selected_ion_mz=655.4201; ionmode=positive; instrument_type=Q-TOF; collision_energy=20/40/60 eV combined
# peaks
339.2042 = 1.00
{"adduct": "[2M+Na]+", "formula": "C19H28N2O2"}
